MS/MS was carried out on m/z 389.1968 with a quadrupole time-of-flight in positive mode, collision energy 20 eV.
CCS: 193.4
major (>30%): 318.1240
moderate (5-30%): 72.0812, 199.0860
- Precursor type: [M+H]+
- neutral_monoisotopic_mass: 388.1899
- Best-fit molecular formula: C23H24N4O2
- Enter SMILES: Cc1cc(C)n(-c2ccc(C(=O)Nc3ccccc3C(=O)N3CCCC3)cc2)n1
